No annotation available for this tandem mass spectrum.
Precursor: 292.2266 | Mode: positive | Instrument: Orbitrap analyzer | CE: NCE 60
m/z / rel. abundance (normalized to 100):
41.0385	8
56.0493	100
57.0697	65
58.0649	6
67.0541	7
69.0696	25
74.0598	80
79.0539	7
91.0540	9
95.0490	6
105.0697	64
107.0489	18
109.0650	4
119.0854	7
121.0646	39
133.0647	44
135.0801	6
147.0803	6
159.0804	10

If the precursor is [M+H]+, then M = 292.2266 - 1.0073 = 291.2193 Da.
Formula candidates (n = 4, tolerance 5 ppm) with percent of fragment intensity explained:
C13H30ClN5 +1.2 ppm, 42%
C18H29NO2 -1.7 ppm, 98%
C11H26FN7O +3.6 ppm, 57%
Consensus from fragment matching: C18H29NO2 (-1.7 ppm error, RDBE 5).
Which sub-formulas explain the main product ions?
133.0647 C9H9O+, loss of C9H21NO
105.0697 C8H9+, loss of C10H21NO2
74.0598 C3H8NO+, loss of C15H22O
57.0697 C4H9+, loss of C14H21NO2; butyl cation
56.0493 C3H6N+, loss of C15H24O2
Fragments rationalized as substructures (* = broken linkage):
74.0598 *CC(O)CN*
57.0697 *C(C)(C)C
What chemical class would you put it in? Benzenoids / Phenol ethers
We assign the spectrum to penbutolol, formula C18H29NO2, SMILES CC(C)(C)NCC(O)COc1ccccc1C1CCCC1.
